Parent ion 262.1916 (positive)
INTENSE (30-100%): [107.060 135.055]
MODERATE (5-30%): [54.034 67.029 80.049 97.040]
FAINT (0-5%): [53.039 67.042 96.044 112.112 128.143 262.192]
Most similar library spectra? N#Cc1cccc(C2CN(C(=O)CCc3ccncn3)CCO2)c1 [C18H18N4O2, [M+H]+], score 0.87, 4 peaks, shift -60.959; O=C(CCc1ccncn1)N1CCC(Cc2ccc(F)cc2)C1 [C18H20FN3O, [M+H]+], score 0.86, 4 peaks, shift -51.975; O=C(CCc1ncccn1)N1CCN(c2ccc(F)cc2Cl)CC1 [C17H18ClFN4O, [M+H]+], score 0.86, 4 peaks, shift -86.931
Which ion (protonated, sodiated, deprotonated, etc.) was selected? [M+H]+
Monoisotopic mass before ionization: 261.1841
Chemical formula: C15H23N3O
What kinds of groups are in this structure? amide; pyrrolidine; pyrimidine
Give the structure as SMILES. C(C(C)C)C1CCCN1C(=O)CCc1ncccn1
MS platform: Orbitrap ID-X, MSn scans merged into one pseudo-MS2
Which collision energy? NCE 20/30/40/60 merged
